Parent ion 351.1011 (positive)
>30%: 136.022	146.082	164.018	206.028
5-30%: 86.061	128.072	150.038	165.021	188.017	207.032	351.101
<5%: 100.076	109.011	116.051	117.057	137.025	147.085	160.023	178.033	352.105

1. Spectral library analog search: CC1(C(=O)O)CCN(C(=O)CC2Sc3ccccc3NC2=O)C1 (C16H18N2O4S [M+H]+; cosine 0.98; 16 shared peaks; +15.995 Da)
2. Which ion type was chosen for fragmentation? [M+H]+
3. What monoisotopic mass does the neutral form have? 350.0936
4. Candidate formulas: C16H18N2O5S (+0.5 ppm), C14H20F2N2O2S2 (+1.1 ppm), C18H20Cl2N2O (-4.1 ppm); 112 CHNOPSFCl formulas within 10 ppm
5. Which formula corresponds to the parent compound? C16H18N2O5S
6. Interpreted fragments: 206.028 C10H8NO2S+; 164.018 C8H6NOS+; 136.022 C7H6NS+
7. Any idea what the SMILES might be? O=C(O)CC1CN(C(=O)CC2Sc3ccccc3NC2=O)CCO1
8. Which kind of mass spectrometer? Bruker timsTOF Pro 2
9. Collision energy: stepped 20/40/60 eV
10. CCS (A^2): 177.6
